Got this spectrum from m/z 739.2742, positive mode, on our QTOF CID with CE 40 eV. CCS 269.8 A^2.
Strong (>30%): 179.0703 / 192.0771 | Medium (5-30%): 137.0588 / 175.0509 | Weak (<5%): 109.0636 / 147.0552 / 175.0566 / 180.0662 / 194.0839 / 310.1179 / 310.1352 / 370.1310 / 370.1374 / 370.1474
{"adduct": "[2M+H]+", "neutral_mass": "369.1325", "formula": "C19H19N3O5", "smiles": "COc1ccc(C(CC(=O)O)NC(=O)Cn2c(=O)[nH]c3ccccc32)cc1", "name": "3-(4-methoxyphenyl)-3-[2-(2-oxo-2,3-dihydro-1H-1,3-benzodiazol-1-yl)acetamido]propanoic acid"}
